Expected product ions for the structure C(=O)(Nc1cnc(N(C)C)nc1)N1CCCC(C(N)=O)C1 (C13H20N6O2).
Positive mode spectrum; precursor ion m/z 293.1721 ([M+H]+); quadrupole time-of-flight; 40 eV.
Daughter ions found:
84.081 6 C5H10N+
112.076 3 C6H10NO+
122.035 8 C5H4N3O+
150.054 16
163.062 8 C7H7N4O+
165.078 100 C7H9N4O+
Collision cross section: 170.5
